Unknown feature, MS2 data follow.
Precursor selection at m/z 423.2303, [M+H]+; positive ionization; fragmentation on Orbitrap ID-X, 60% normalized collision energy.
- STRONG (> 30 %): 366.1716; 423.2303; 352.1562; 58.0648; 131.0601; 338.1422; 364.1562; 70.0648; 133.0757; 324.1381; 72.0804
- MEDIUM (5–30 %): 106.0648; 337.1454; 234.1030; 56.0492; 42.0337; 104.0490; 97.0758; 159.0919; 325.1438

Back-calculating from [M+H]+, 423.2303 - 1.0073 yields a neutral mass of 422.2230 Da.
Mass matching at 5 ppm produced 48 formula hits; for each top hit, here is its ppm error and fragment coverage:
C23H35FN2S2 +1.1 ppm, 97%
C26H26N6 +2.7 ppm, 100%
C18H27F5N6 +3.0 ppm, 85%
C22H31FN2O5 +3.1 ppm, 89%
C20H33F3N2O2S +3.6 ppm, 80%
Taking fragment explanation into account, C26H26N6 ranks highest (+2.7 ppm; RDBE 17).
Product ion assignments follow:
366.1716 C23H20N5+, loss of C3H7N
364.1562 C23H18N5+, loss of C3H9N
352.1562 C22H18N5+, loss of C4H9N
338.1422 C21H16N5+, loss of C5H11N
58.0648 C3H8N+, loss of C23H19N5
We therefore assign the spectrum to Cc1ccc(-c2nc3ccc(-c4nc5ccc(N6CCN(C)CC6)cc5[nH]4)cc3[nH]2)cc1, a compound of formula C26H26N6.
